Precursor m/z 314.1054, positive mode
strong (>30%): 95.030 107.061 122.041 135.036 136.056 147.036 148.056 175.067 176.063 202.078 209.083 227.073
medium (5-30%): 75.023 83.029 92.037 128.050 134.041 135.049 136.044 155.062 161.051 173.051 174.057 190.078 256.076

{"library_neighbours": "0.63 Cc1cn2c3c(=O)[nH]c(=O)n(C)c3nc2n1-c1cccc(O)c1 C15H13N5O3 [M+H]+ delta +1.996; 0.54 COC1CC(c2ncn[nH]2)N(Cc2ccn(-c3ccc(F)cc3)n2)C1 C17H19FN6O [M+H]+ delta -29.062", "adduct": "[M+H]+", "candidate_formulas": "C8H17F5N3O2P (+0.9 ppm), C15H12FN5O2 (+2.0 ppm), C9H14F3N5O4 (-5.3 ppm); 46 CHNOPSFCl formulas within 10 ppm", "formula": "C15H12FN5O2", "smiles": "Cc1cn2c3c(=O)[nH]c(=O)n(C)c3nc2n1-c1ccccc1F", "name": "8-(2-fluorophenyl)-1,7-dimethyl-1H,2H,3H,4H,8H-imidazo[1,2-g]purine-2,4-dione", "instrument": "Bruker timsTOF Pro 2", "collision_energy": "60 eV", "ccs": "167.5"}
